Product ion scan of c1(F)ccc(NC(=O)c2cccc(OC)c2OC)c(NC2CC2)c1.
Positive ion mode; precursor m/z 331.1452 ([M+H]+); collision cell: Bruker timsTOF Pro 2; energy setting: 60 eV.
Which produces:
```
76.0309 = 4
77.0392 = 40
79.0550 = 4
92.0262 = 13
93.0336 = 6
94.0419 = 9
104.0260 = 4
107.0133 = 8
109.0652 = 2
119.0134 = 5
120.0209 = 8
121.0288 = 69
122.0365 = 100
149.0233 = 5
150.0315 = 12
165.0551 = 18
```
CCS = 176.4
